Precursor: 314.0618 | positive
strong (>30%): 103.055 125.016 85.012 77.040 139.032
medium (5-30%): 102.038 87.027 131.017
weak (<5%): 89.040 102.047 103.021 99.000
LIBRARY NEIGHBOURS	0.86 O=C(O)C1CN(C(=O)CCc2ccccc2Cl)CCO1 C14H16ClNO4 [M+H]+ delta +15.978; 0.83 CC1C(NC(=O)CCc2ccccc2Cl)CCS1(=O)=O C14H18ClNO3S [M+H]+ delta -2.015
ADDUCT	[M+H]+
CANDIDATE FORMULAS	C11H11N3O8 (-0.3 ppm), C7H7F4N7O3 (-0.4 ppm), C14H16ClNO3S (+1.9 ppm), C10H9F2N7OS (-3.9 ppm); 70 CHNOPSFCl formulas within 10 ppm
FORMULA	C14H16ClNO3S
FRAGMENTS	139.032 C8H8Cl+; 125.016 C7H6Cl+; 103.055 C8H7+; 85.012 C4H5S+; 77.040 C6H5+
RDBE	7
GROUPS	carboxylic acid, amide, thioether, benzene ring, aryl chloride
SMILES	O=C(CCc1ccccc1Cl)NC1(C(=O)O)CCSC1
INSTRUMENT	Bruker timsTOF Pro 2
COLLISION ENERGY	60 eV
CCS	162.1
